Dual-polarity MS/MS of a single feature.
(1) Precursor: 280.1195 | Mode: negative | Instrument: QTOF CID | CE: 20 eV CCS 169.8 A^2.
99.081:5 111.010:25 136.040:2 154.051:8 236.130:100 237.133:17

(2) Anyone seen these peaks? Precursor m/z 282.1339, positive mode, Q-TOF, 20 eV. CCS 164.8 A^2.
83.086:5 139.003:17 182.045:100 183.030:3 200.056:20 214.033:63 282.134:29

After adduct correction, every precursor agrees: 281.1268 from 280.1195 as [M-H]-; 281.1266 from 282.1339 as [M+H]+.
{"formula": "C14H19NO5", "fragments": "from the [M+H]+ precursor, 200.056 C8H10NO5+; 183.030 C8H7O5+; 182.045 C8H8NO4+; 139.003 C6H3O4+; 83.086 C6H11+", "smiles": "CC(C)CC1COCCN1C(=O)c1ccc(C(=O)O)o1"}
